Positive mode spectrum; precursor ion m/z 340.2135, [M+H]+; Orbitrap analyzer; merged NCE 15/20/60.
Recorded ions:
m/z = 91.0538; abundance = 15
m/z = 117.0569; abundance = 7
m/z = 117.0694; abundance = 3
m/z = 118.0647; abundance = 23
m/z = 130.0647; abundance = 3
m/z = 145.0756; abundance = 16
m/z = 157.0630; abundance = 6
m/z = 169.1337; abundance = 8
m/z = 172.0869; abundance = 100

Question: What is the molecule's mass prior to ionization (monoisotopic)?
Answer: 339.2059
Question: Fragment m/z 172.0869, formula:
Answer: C10H10N3+
Question: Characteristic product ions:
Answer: 91.0538 = benzyl/tropylium
Question: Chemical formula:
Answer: C19H25N5O
Question: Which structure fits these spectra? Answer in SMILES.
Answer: CC(NCCCC1(C#N)CCOCC1)c1ccc(-n2cncn2)cc1
